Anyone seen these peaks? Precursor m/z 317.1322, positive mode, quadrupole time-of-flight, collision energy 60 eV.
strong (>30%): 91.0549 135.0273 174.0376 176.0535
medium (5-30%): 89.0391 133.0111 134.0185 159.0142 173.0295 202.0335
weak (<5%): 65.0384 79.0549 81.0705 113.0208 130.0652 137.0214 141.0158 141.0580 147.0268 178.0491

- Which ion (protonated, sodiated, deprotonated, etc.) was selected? [M+H]+
- Neutral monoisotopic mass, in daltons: 316.1245
- Possible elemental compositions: C17H20N2O2S (+1.2 ppm), C12H23F3N2S2 (-1.7 ppm), C11H25ClN2O4S (+8.1 ppm), C14H22Cl2N4 (+8.8 ppm); 51 CHNOPSFCl formulas within 10 ppm
- Give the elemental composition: C17H20N2O2S
- Connectivity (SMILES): Cc1nc(-c2cccc(C(=O)NC3(C)CCOCC3)c2)cs1
